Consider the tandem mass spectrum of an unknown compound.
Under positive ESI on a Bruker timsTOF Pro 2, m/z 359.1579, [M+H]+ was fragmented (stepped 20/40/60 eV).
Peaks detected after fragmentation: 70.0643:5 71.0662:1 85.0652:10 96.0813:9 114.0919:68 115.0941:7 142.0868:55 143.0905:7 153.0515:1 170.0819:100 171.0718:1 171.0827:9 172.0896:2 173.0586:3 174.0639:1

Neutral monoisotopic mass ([M+H]+): 359.1579 - 1.0073 = 358.1506 Da
Accurate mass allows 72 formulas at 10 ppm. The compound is C17H21F3N2O3 (+0.5 ppm, 7 rings plus double bonds).
Peak-by-peak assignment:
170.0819 C8H12NO3+, loss of C9H10F3N
142.0868 C7H12NO2+, loss of C10H10F3NO
114.0919 C6H12NO+, loss of C11H10F3NO2
96.0813 C6H10N+, loss of C11H12F3NO3
85.0652 C5H9O+, loss of C12H13F3N2O2
70.0643 C4H8N+, loss of C13H14F3NO3
Explained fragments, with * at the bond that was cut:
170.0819 *C(=O)CN1CCCCC(O)C1=O
142.0868 *CN1CCCCC(O)C1=O
85.0652 *CCCCC(*)O
It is 2-(3-hydroxy-2-oxoazepan-1-yl)-N-{[2-methyl-4-(trifluoromethyl)phenyl]methyl}acetamide, C17H21F3N2O3; SMILES string N(Cc1ccc(C(F)(F)F)cc1C)C(=O)CN1CCCCC(O)C1=O.
